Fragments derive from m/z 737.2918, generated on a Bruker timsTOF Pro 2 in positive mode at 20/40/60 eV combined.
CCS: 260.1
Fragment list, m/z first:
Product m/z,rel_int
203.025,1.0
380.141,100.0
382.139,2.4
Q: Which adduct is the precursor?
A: [2M+Na]+
Q: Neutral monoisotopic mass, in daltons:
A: 357.1511
Q: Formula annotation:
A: C19H23N3O2S
Q: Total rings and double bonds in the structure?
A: 10
Q: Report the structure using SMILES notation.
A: COc1ccc(CN(C(=O)NC(c2nccs2)C2CC2)C2CC2)cc1
